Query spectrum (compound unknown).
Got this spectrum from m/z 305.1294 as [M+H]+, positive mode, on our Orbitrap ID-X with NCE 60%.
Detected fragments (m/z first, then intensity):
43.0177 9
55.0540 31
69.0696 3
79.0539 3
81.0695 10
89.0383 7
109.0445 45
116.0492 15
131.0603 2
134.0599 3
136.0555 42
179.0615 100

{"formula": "C16H17FN2O3", "smiles": "CC1CC(C(=O)Nc2nc(-c3ccccc3F)co2)CCO1"}
